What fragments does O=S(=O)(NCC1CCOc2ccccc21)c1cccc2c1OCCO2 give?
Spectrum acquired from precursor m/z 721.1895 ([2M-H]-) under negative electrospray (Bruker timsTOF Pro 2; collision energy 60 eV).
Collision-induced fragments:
360.0910 476
214.0175 999
199.0048 26
145.0664 83
133.0655 64
CCS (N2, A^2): 252.7
